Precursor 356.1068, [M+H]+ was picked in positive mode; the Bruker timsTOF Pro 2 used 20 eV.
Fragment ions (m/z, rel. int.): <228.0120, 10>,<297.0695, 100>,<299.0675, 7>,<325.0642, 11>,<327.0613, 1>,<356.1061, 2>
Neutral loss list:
CH5N (methylamine) to 325.0642
What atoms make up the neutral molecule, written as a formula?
C18H17N3O3S
SMILES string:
CNC(=O)C1CCCN1C(=O)c1csc(-c2cc3ccccc3o2)n1
